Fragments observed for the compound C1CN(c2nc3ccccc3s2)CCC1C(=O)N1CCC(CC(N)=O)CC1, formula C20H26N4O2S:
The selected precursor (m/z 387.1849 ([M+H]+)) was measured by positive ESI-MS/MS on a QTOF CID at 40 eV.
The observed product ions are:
126.092 8
143.119 7
163.033 49
189.049 8
217.080 97
237.161 6
245.075 100
387.186 29
